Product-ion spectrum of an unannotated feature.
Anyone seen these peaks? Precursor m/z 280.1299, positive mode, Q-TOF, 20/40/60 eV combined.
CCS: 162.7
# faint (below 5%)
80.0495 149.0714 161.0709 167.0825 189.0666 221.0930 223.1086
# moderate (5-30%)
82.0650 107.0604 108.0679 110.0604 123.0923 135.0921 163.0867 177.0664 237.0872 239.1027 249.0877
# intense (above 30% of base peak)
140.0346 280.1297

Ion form [M+H-CH3OH]+; neutral M computed as 280.1299 + 31.0189 = 311.1488.
Mass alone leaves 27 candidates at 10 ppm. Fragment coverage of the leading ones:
C14H21N3O5 +2.3 ppm, 100%
C12H23F2N3O2S +3.0 ppm, 82%
C9H22ClN7O3 +5.1 ppm, 76%
C15H22FN3OS +6.7 ppm, 58%
C9H19F2N7O3 -9.3 ppm, 56%
The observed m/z 177.0664 matches C9H9N2O2+, which is contained in C14H21N3O5 and absent from C12H23F2N3O2S.
The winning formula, C14H21N3O5, shows a +2.3 ppm deviation and RDBE 6.
Explaining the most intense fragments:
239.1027 C11H15N2O4+, loss of C2H3N
237.0872 C11H13N2O4+, loss of C2H5N
140.0346 C6H6NO3+, loss of C7H12N2O
123.0923 C7H11N2+, loss of C6H7NO4
82.0650 C5H8N+, loss of C8H10N2O4
Substructures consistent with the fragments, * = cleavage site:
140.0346 *C(=O)c1cc(COC)on1
In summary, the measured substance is CNC(=O)C1(COC)CCCN1C(=O)c1cc(COC)on1, of composition C14H21N3O5.
